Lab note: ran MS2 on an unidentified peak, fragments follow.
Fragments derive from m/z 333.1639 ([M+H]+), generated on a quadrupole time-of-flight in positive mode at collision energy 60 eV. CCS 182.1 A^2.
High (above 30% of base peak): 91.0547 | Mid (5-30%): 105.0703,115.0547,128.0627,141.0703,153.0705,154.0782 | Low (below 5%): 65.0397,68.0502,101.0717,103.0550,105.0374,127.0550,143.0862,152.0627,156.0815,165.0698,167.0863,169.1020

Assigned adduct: [M+H]+. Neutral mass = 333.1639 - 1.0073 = 332.1566 Da.
Formula: C18H24N2O2S, +2.3 ppm, RDBE 8 (one of 53 candidates at 10 ppm).
Fragments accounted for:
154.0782 C12H10+, loss of C6H15N2O2S
153.0705 C12H9+, loss of C6H16N2O2S
141.0703 C11H9+, loss of C7H16N2O2S
128.0627 C10H8+, loss of C8H17N2O2S
115.0547 C9H7+, loss of C9H18N2O2S
105.0703 C8H9+, loss of C10H16N2O2S
91.0547 C7H7+, loss of C11H18N2O2S
Record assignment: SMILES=CC(CS(C)=O)NC(=O)N1C2C=C(c3ccccc3)CC1CC2; formula=C18H24N2O2S
